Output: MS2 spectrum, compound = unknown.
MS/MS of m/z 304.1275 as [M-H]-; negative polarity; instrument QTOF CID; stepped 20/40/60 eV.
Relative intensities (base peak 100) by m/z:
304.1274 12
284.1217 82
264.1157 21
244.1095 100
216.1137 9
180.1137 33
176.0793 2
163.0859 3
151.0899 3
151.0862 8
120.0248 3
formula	C13H18F3N3O2
groups	amide, trifluoromethyl
smiles	CCc1n[nH]c(=O)c(CNC(=O)C(C)C(F)(F)F)c1CC
